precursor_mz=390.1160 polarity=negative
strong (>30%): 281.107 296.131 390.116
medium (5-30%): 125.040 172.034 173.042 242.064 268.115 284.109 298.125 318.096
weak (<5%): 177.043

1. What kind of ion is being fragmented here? [M-H]-
2. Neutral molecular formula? C20H19F2NO5
3. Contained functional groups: carboxylic acid, amide, methoxy, benzene ring, pyrrolidine
4. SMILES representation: COc1ccc(C(=O)N2C(C(=O)O)CCC2c2ccccc2)cc1OC(F)F
5. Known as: (5S)-1-[3-(difluoromethoxy)-4-methoxybenzoyl]-5-phenylpyrrolidine-2-carboxylic acid
6. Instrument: Bruker timsTOF Pro 2
7. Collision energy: 20/40/60 eV combined
8. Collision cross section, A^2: 187.2
